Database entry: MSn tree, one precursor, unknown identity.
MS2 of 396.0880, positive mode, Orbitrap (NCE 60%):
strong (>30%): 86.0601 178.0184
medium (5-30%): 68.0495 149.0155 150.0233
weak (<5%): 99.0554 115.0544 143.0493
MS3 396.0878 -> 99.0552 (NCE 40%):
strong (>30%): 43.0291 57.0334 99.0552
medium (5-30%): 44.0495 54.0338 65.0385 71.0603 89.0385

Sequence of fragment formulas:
C18H20Cl2N3O3+ -(C14H13Cl2NO2)-> C4H7N2O+
{"adduct": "[M+H]+", "formula": "C18H19Cl2N3O3", "smiles": "CCc1nnc(C2CC(O)CN2C(=O)C2CC2c2ccc(Cl)cc2Cl)o1"}
